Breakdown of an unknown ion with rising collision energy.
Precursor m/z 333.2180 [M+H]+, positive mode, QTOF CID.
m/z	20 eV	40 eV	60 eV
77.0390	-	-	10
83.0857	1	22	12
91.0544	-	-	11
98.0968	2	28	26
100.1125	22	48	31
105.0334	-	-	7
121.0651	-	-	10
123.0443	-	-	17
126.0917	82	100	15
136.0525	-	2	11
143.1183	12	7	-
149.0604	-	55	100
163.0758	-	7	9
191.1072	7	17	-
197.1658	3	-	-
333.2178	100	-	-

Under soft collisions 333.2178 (C19H29N2O3+) leads; under hard collisions 149.0604 (C9H9O2+) leads.
Which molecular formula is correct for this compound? C19H28N2O3
Which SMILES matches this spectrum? N1(C(=O)NCC(C)(C)c2ccc3c(c2)OCCO3)CCCCC1C
